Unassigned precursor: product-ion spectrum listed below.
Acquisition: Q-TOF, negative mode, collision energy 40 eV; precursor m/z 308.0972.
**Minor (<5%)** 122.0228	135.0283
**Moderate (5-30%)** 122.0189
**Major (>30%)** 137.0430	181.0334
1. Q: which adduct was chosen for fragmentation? [M-H]-
2. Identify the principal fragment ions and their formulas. 137.0430 C8H9S-, 135.0283 C8H7S-, 122.0189 C7H6S-
3. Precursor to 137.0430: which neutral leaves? C7H9NO4
4. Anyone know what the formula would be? C15H19NO4S
5. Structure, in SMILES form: c1cc(C)c(C2CC2C(=O)N2CCOC(CC(=O)O)C2)s1
6. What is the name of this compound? 2-{4-[2-(3-methylthiophen-2-yl)cyclopropanecarbonyl]morpholin-2-yl}acetic acid
